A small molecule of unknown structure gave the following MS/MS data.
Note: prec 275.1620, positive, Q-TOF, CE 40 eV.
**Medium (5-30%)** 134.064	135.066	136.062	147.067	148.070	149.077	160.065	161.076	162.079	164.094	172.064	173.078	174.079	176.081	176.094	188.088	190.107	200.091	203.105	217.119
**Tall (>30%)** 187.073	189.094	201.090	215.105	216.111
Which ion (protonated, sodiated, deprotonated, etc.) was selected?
[M+H]+
What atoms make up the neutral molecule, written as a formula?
C13H18N6O
Which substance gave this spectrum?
4-(2-methyl-1,4-oxazepan-4-yl)-6-(1H-pyrazol-1-yl)pyrimidin-5-amine
Write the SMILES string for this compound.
CC1CN(c2ncnc(-n3cccn3)c2N)CCCO1
